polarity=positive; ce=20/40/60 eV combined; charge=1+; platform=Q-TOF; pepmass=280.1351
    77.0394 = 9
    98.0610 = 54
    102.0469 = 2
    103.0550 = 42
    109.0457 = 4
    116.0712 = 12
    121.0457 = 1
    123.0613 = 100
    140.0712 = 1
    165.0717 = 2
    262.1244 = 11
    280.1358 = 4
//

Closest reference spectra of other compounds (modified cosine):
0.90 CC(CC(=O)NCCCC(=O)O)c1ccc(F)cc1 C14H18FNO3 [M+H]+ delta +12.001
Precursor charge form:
[M+H]+
Top-ranked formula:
C15H18FNO3
What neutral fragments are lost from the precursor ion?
H2O (water) to 262.1244
Moieties:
carboxylic acid, amide, benzene ring, aryl fluoride
Which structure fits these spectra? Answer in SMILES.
CC(CC(=O)NC1CC(C(=O)O)C1)c1ccc(F)cc1
